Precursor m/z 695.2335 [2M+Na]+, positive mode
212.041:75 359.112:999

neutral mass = 336.1222
formula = C18H16N4O3
precursor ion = C36H32N8NaO6+
rdbe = 13
instrument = Bruker timsTOF Pro 2
collision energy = 60 eV
ccs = 260.6
